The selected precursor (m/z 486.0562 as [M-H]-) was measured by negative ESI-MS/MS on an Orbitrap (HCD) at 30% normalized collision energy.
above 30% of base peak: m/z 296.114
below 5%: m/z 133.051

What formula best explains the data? C22H19Cl2N5O2S. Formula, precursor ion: C22H18Cl2N5O2S-. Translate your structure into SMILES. COc1ccc(C(=O)NCCc2nnc3ccc(SCc4ccc(Cl)cc4Cl)nn23)cc1.
